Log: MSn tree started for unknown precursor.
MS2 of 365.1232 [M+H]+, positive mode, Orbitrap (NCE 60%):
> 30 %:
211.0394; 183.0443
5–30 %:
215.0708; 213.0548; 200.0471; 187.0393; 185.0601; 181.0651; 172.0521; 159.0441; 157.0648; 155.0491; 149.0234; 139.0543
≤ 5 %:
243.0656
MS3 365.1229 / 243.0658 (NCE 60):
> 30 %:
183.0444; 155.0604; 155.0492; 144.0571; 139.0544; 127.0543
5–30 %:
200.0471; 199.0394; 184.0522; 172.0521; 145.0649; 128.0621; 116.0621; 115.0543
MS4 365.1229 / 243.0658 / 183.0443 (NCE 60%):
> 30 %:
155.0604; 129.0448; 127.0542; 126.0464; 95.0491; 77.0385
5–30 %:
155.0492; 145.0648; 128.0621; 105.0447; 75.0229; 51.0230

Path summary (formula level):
C18H21O8+, minus C4H10O4 gives C14H11O4+, minus C2H4O2 gives C12H7O2+
- What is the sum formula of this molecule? C18H20O8
- Structure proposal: O=C(OC)C1(O)c2cccc(O)c2C(=O)C12CC(CC(=O)OC)OC2C
